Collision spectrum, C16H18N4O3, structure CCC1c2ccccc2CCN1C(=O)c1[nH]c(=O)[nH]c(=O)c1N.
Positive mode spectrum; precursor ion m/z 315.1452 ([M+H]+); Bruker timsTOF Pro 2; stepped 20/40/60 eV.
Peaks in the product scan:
145.1017:100[C11H13+] 117.0704:52[C9H9+] 162.1284:42[C11H16N+] 91.0547:32[C7H7+] 315.1459:31[C16H19N4O3+] 154.0252:28[C5H4N3O3+] 126.0303:28[C4H4N3O2+] 105.0703:19[C8H9+] 130.0782:18[C10H10+] 115.0547:18[C9H7+] 298.1186:16[C16H16N3O3+] 181.0358:9[C6H5N4O3+] 128.0624:8[C10H8+] 129.0696:7[C10H9+] 143.0863:7[C11H11+] 103.0547:5[C8H7+] 83.0239:5[C3H3N2O+] 109.0042:4[C4HN2O2+] 270.1227:3[C15H16N3O2+] 280.1082:3[C16H14N3O2+]
